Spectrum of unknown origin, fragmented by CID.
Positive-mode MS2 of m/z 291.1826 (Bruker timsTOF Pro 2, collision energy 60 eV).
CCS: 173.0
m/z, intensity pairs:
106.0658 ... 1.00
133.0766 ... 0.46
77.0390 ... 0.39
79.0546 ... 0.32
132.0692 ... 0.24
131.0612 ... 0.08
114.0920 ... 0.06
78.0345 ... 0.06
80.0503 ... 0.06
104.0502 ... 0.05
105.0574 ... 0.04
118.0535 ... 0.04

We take [M+H]+, so the intact neutral weighs 291.1826 - 1.0073 = 290.1753 Da.
Filtering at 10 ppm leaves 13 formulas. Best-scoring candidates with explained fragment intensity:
C15H22N4O2 +3.6 ppm, 100%
C10H20F2N8 -8.9 ppm, 77%
C8H19FN10O +8.9 ppm, 79%
Final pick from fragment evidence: C15H22N4O2, at +3.6 ppm, RDBE 7.
Product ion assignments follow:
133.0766 C8H9N2+, loss of C7H14N2O2
132.0692 C8H8N2+, loss of C7H15N2O2
131.0612 C8H7N2+, loss of C7H16N2O2
106.0658 C7H8N+, loss of C8H15N3O2
79.0546 C6H7+, loss of C9H16N4O2
Cleaved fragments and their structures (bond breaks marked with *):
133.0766 *Cc1cnc(C2CC2)nc1
132.0692 *Cc1cnc(C2CC2)nc1
131.0612 *Cc1cnc(C2CC2)nc1
Formula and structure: C15H22N4O2; n1cc(CN2CCCC2(COC)C(N)=O)cnc1C1CC1
